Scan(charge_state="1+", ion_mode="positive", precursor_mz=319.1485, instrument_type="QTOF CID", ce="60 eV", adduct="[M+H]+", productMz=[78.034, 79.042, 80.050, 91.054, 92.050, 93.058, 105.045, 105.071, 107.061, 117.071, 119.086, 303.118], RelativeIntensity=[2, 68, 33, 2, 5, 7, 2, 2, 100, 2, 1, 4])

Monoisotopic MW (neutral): 318.1402. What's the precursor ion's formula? C17H23N2O2S+. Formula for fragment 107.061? C6H7N2+. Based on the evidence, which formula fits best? C17H22N2O2S. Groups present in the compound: sulfonamide, benzene ring, pyridine. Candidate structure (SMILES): Cc1ccc(C(C)(C)C)cc1S(=O)(=O)NCc1cccnc1. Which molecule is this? 5-tert-butyl-2-methyl-N-[(pyridin-3-yl)methyl]benzene-1-sulfonamide.
